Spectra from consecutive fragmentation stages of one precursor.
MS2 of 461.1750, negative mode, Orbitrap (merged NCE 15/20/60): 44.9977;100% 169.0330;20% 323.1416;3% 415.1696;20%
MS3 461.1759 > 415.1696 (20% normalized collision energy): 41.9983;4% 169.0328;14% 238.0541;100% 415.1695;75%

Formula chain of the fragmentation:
C23H29N2O6S- -(CH2O2)-> C22H27N2O4S-
{"adduct": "[M+HCOO]-", "formula": "C22H28N2O4S", "smiles": "CCS(=O)(=O)c1ccc(C(C)NC(=O)N2CCCc3cc(OC)ccc3C2)cc1"}
